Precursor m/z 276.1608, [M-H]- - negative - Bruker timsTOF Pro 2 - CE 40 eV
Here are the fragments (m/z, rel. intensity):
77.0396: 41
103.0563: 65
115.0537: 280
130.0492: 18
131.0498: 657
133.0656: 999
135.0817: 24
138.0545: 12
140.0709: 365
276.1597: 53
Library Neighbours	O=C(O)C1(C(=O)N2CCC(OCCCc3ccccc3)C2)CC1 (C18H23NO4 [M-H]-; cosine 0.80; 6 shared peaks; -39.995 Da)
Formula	C16H23NO3
Fragments	140.0709 C7H10NO2-, 133.0656 C9H9O-, 115.0537 C9H7-, 103.0563 C8H7-, 77.0396 C6H5-
Groups	carboxylic acid, tertiary amine, benzene ring, pyrrolidine
Smiles	CC(C(=O)O)N1CCC(OCCCc2ccccc2)C1
